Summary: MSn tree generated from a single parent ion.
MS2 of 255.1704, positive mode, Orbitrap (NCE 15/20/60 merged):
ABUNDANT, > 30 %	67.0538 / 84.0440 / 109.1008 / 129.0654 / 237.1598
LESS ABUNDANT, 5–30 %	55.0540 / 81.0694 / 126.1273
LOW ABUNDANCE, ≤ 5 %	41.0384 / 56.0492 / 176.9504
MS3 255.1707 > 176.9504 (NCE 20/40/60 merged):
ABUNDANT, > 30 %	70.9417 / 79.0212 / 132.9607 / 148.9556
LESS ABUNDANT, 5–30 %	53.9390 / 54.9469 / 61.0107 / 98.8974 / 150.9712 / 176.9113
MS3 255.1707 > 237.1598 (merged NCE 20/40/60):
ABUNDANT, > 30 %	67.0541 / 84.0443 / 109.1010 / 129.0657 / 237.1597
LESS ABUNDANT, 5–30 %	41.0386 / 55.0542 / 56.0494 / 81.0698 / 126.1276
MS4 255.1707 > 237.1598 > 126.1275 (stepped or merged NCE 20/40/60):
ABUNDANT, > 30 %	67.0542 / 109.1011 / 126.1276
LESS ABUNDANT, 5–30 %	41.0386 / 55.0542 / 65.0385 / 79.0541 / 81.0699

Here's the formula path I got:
C13H23N2O3+ -(H2O)-> C13H21N2O2+ -(C5H5NO2)-> C8H16N+
{"adduct": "[M+H]+", "formula": "C13H22N2O3", "smiles": "CC1CCCC(O)(CNC(=O)C2CCC(=O)N2)C1"}
